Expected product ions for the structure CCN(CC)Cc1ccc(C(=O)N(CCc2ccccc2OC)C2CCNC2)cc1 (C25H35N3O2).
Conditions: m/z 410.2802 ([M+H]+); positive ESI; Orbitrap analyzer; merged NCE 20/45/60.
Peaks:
410.2805:306 = C25H36N3O2+|219.1493:27 = C13H19N2O+|190.1227:1000 = C12H16NO+|172.1121:40 = C12H14N+|162.1276:37 = C11H16N+|162.0913:38 = C10H12NO+|146.0963:123 = C10H12N+|146.0598:36 = C9H8NO+|144.0808:31 = C10H10N+|135.0802:323 = C9H11O+|134.0600:28|129.0697:34 = C10H9+|119.0490:54 = C8H7O+|118.0649:130 = C8H8N+|117.0696:43 = C9H9+|105.0696:91 = C8H9+|105.0332:693 = C7H5O+|95.0489:47 = C6H7O+|91.0539:143 = C7H7+|85.0883:42 = C5H11N+.
